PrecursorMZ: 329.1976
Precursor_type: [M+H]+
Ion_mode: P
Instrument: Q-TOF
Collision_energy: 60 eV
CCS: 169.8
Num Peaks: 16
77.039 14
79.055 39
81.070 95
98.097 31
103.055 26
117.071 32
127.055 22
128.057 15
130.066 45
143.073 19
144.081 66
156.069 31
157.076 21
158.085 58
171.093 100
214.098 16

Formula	C18H24N4O2
Smiles	O=C(NCCc1ccc(-n2cccn2)cc1)NCC1CCCC1O
